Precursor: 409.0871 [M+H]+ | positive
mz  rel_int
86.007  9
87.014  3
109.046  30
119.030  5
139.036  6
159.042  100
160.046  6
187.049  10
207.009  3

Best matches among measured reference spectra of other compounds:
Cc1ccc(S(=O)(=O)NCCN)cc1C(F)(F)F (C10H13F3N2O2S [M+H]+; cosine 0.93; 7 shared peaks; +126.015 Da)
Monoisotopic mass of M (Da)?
408.0789
Which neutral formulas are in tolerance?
C12H16F4N2O9 (+1.5 ppm), C16H19F3N2O3S2 (+2.2 ppm), C27H9FN4 (-3.2 ppm), C18H18ClFN4O2S (-6.1 ppm), C10H16ClF3N6O6 (+6.4 ppm); 245 CHNOPSFCl formulas within 10 ppm
Formula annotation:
C16H19F3N2O3S2
Which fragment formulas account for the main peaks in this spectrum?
207.009 C8H6F3OS+; 87.014 C3H5NS+
Detected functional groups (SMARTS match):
amide, sulfonamide, thioether, benzene ring, trifluoromethyl
Annotated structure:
Cc1ccc(S(=O)(=O)N2CSCC2C(=O)N(C)C2CC2)cc1C(F)(F)F
Any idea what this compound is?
N-cyclopropyl-N-methyl-3-[4-methyl-3-(trifluoromethyl)benzenesulfonyl]-1,3-thiazolidine-4-carboxamide
Instrument:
Bruker timsTOF Pro 2
Collision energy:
60 eV
Collision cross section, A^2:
183.2
